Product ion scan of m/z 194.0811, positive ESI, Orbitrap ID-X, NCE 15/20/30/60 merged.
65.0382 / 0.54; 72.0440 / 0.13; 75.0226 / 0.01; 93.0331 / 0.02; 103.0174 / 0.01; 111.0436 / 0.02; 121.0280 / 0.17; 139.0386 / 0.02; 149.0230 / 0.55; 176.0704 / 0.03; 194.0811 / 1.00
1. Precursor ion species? [M+H]+
2. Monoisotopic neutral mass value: 193.0739
3. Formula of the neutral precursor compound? C10H11NO3
4. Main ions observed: 176.0704 C10H10NO2+, 149.0230 C8H5O3+, 121.0280 C7H5O2+, 72.0440 C3H6NO+
5. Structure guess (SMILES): CN(C)C(=O)c1cccc(C(=O)O)c1
